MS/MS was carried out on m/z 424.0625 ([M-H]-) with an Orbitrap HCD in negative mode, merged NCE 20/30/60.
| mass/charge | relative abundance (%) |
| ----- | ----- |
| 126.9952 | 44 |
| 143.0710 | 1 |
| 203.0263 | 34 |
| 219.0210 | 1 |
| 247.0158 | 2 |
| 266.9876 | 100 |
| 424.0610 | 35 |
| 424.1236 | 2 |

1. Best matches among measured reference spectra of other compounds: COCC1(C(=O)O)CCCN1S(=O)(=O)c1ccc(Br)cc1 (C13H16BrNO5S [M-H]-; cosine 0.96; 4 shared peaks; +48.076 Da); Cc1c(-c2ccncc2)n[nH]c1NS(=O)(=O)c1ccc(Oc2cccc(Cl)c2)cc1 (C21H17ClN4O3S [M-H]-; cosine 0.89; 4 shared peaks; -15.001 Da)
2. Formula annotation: C19H20ClNO6S
3. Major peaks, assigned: 266.9876 C12H8ClO3S-; 203.0263 C12H8ClO-; 126.9952 C6H4ClO-
4. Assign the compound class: Benzene and substituted derivatives / Diphenylethers
5. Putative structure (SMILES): c1cc(Oc2ccc(Cl)cc2)ccc1S(=O)(=O)CC1(C(=O)NO)CCOCC1
